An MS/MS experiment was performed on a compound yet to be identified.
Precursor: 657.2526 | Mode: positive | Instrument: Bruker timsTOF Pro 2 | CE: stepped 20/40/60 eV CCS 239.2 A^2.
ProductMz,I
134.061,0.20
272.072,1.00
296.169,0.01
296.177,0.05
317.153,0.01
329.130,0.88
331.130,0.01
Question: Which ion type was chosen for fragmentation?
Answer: [2M+H]+
Question: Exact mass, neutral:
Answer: 328.1223
Question: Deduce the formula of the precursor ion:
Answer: C36H35F2N4O6+
Question: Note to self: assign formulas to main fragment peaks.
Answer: 329.130 C18H18FN2O3+
Question: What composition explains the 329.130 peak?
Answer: C18H18FN2O3+
Question: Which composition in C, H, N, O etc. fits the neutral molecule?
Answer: C18H17FN2O3
Question: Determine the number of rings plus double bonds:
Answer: 11
Question: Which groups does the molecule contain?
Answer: amide, phenol, benzene ring, aryl fluoride
Question: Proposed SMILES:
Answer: Cc1ccc(C(=O)NC2CC2)cc1NC(=O)c1c(O)cccc1F
